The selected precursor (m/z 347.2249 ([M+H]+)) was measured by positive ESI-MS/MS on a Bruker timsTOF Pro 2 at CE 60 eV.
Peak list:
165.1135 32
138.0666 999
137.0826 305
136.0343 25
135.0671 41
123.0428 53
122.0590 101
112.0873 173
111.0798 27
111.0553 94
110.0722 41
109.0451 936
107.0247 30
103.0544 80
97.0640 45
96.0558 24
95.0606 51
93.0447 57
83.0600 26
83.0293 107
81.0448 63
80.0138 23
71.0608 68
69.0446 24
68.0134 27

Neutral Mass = 346.2169
Fragments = 138.0666 C6H8N3O+; 137.0826 C6H9N4+; 123.0428 C5H5N3O+; 112.0873 C5H10N3+; 109.0451 C7H6F+; 103.0544 C8H7+; 93.0447 C5H5N2+; 81.0448 C4H5N2+
Diagnostic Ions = 109.0451 = fluorobenzyl
Formula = C19H27FN4O
Smiles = CCN(C(=O)c1c(C)nn(C)c1N)C(Cc1ccc(F)cc1)C(C)C
